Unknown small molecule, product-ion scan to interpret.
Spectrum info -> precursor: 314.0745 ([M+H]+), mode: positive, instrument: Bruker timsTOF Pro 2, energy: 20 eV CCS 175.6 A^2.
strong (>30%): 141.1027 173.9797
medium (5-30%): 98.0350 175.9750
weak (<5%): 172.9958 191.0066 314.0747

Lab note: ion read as [M+H]+, so M = 314.0745 - 1.0073 = 313.0672 Da.
How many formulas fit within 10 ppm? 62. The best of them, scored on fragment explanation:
C11H15N5O2S2 +1.6 ppm, 100%
C8H16FN5O3S2 -2.0 ppm, 100%
C9H12N7O4P -5.2 ppm, 100%
C10H12ClN7O3 -5.7 ppm, 100%
Fragment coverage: C11H15N5O2S2 equals C9H12N7O4P. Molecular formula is C11H15N5O2S2 (+1.6 ppm, RDBE 7).
Fragment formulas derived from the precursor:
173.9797 C4H4N3OS2+, loss of C7H12N2O
141.1027 C7H13N2O+, loss of C4H3N3OS2
The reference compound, o1nc(C(C)(C)C)cc1NC(=O)CSc1nnc(N)s1, has the formula C11H15N5O2S2.
